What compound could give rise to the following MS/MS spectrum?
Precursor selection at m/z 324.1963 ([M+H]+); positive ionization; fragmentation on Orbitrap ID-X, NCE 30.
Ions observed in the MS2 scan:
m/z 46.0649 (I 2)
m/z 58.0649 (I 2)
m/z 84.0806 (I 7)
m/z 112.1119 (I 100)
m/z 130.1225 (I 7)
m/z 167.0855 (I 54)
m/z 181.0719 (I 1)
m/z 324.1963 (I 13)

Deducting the [M+H]+ adduct from the precursor gives 324.1963 - 1.0073 = 323.1890 Da.
Neutral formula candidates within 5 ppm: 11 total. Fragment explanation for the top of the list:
C12H27FN5O2P +1.2 ppm, 99%
C21H25NO2 +1.5 ppm, 99%
C11H23F2N7O2 +2.8 ppm, 99%
Coverage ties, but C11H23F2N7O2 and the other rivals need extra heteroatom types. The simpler C21H25NO2 is right (+1.5 ppm; RDBE 10).
Consistent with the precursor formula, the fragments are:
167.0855 C13H11+, loss of C8H15NO2
130.1225 C7H16NO+, loss of C14H10O
112.1119 C7H14N+, loss of C14H12O2
84.0806 C5H10N+, loss of C16H16O2; tetrahydropyridinium (piperidine type)
Final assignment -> piperidolate, C21H25NO2, CCN1CCCC(OC(=O)C(c2ccccc2)c2ccccc2)C1
